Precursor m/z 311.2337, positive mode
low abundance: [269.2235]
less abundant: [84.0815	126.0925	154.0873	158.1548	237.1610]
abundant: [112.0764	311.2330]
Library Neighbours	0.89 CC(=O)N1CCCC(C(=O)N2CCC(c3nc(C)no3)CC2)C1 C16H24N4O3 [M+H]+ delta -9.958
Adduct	[M+H]+
Formula	C17H30N2O3
Fragments	237.1610 C13H21N2O2+, 158.1548 C9H20NO+, 154.0873 C8H12NO2+, 126.0925 C7H12NO+, 112.0764 C6H10NO+, 84.0815 C5H10N+
Smiles	CC(=O)N1CCCC(C(=O)N2CCC(OCC(C)C)CC2)C1
Name	1-{3-[4-(2-methylpropoxy)piperidine-1-carbonyl]piperidin-1-yl}ethan-1-one
Instrument	Bruker timsTOF Pro 2
Collision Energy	stepped 20/40/60 eV
Ccs	179.2
